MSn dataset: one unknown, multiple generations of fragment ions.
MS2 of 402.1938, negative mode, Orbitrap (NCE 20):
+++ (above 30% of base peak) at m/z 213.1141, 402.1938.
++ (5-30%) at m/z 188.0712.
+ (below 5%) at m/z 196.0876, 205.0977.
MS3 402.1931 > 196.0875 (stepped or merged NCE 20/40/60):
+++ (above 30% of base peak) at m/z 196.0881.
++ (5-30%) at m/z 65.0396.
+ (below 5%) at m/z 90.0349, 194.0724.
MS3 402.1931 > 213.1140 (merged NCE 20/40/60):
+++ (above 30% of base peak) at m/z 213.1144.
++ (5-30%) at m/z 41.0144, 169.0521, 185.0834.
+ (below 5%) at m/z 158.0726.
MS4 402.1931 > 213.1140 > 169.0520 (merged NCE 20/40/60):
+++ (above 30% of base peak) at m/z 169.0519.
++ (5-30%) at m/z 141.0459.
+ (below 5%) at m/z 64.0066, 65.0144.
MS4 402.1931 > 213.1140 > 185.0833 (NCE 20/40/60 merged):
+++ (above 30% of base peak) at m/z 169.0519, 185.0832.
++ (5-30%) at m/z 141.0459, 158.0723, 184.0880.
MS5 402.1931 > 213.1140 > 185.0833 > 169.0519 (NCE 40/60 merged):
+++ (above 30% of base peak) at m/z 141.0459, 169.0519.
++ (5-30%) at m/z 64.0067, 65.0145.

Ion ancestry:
C23H24N5O2- -(C11H14N2O2)-> C12H10N3-
C23H24N5O2- -(C11H11NO2)-> C12H13N4- -(C3H8)-> C9H5N4-
C23H24N5O2- -(C11H11NO2)-> C12H13N4- -(C2H4)-> C10H9N4- -(CH4)-> C9H5N4-
{"adduct": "[M-H]-", "formula": "C23H25N5O2", "smiles": "Cc1cc(C)cc(C(=O)NCC(=O)N2CCCC2c2nc(-c3ccccc3)n[nH]2)c1", "name": "3,5-dimethyl-N-{2-oxo-2-[2-(3-phenyl-1H-1,2,4-triazol-5-yl)pyrrolidin-1-yl]ethyl}benzamide"}
